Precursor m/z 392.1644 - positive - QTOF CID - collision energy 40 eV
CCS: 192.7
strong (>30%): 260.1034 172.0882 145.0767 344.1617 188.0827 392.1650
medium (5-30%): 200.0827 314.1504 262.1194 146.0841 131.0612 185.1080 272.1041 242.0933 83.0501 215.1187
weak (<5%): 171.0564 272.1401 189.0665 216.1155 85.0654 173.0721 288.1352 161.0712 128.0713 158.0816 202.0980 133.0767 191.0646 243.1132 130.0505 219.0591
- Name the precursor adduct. [M+H]+
- Top-ranked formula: C19H25N3O4S
- Candidate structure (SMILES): CSCc1nc2ccccc2n1CC(=O)N(CCC(=O)O)C1CCOCC1
